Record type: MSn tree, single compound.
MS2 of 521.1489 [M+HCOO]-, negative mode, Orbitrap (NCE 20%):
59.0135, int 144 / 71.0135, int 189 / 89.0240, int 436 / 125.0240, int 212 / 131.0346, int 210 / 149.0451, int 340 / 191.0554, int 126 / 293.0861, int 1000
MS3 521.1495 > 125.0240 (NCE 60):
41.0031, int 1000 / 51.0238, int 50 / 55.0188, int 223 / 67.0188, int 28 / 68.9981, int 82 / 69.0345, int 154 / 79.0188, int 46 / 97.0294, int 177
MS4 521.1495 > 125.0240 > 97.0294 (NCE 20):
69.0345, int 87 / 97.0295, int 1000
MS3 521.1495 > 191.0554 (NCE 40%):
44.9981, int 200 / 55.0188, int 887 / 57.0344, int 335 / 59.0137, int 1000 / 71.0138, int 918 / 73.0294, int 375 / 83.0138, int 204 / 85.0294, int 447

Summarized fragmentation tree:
C21H29O15- -(C15H24O12)-> C6H5O3- -(CO)-> C5H5O2-
C21H29O15- -(C14H18O9)-> C7H11O6-
Question: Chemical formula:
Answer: C20H28O13
Question: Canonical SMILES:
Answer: COC(=O)c1ccc(OC)cc1OC1OC(COC2OCC(O)C(O)C2O)C(O)C(O)C1O
Question: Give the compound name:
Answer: Primeverin
